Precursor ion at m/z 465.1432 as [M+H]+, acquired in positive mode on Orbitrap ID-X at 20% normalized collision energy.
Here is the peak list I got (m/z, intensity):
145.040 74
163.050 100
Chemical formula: C23H21ClN6O3
Composition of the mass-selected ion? C23H22ClN6O3+
Assign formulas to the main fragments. 163.050 C8H7N2O2+; 145.040 C8H5N2O+
Functional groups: amide, methoxy, pyridine, imidazole, pyrimidine, aryl chloride
Give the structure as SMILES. COCCOc1nc(-c2ccc(Cl)nc2)nc2c1CN(C(=O)c1ncn3ccccc13)CC2
What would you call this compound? THPP-1
